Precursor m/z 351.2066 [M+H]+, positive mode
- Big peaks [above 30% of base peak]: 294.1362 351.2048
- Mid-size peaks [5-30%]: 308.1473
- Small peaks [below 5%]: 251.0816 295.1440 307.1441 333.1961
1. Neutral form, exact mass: 350.1994
2. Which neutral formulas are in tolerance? C22H26N2O2 (-0.3 ppm), C13H28FN6O2P (-0.6 ppm), C14H30N4O4S (+1.6 ppm), C17H26F4N2O (+3.4 ppm), C19H27FN2O3 (-3.6 ppm); 15 CHNOPSFCl formulas within 5 ppm
3. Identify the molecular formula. C22H26N2O2
4. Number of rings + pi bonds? 11
5. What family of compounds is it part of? Benzenoids > Anthracenes > Anthraquinones
6. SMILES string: CCCCNc1ccc(NCCCC)c2c1C(=O)c1ccccc1C2=O
7. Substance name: Solvent blue 35
8. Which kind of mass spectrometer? Orbitrap ID-X
9. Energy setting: NCE 20
